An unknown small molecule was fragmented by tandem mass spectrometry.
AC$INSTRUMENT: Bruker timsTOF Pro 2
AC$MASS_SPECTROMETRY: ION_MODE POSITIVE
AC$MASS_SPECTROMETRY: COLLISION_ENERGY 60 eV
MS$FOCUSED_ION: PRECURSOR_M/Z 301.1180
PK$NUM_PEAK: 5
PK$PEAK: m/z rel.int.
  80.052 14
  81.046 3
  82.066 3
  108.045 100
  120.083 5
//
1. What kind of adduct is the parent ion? [M+H]+
2. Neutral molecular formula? C16H16N2O4
3. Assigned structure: c12ccccc1C(C(=O)O)N(C(=O)c1ccn(C)c1)CCO2
4. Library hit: 4-(1-methyl-1H-pyrrole-3-carbonyl)-2,3,4,5-tetrahydro-1,4-benzoxazepine-5-carboxylic acid
